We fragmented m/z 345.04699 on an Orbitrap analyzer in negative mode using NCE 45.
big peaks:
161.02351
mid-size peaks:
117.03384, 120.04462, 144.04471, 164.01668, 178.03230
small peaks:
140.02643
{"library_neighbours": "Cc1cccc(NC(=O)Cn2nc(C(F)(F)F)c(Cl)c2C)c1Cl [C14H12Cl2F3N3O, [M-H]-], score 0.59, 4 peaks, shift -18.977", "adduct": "[M-H]-", "candidate_formulas": "C17H15ClN2O2S (0.0 ppm), C10H15FO12 (-1.4 ppm), C13H13F3N4S2 (+2.6 ppm), C15H14N4O2S2 (-4.5 ppm); 63 CHNOPSFCl formulas within 5 ppm", "formula": "C17H15ClN2O2S", "rdbe": "11", "smiles": "Cc1cc2c(=O)n(CC(=O)Nc3cc(Cl)ccc3C)ccc2s1"}
